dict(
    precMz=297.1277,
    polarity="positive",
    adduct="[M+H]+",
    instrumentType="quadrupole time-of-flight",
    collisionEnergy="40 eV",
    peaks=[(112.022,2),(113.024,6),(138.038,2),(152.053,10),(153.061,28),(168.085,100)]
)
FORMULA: C14H20N2O3S
SMILES: CC(NC(=O)C1CC1C(=O)O)c1nc(C(C)(C)C)cs1
NAME: 2-{[1-(4-tert-butyl-1,3-thiazol-2-yl)ethyl]carbamoyl}cyclopropane-1-carboxylic acid
